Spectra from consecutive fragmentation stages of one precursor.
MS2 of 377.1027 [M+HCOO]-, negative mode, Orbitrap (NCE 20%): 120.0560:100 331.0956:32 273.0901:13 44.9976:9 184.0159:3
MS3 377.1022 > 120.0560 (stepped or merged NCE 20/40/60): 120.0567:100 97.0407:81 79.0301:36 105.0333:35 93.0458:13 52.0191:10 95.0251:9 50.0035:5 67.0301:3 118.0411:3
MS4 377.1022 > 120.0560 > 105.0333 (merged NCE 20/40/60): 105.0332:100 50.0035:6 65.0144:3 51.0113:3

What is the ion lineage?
C17H18ClN4O4- -(C11H12ClNO4)-> C6H6N3- -(CH3)-> C5H3N3-
FORMULA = C16H17ClN4O2
SMILES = Cc1cc2n(CCNC(=O)COc3ccc(Cl)cc3)ccn2n1
